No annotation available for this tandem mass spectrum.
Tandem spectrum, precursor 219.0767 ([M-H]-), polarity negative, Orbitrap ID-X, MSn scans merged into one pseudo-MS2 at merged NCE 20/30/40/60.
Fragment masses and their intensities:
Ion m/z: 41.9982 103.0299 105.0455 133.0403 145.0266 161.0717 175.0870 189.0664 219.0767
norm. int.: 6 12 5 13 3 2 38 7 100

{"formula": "C11H12N2O3", "smiles": "O=C(O)C1CC(=O)N(Cc2cccnc2)C1"}
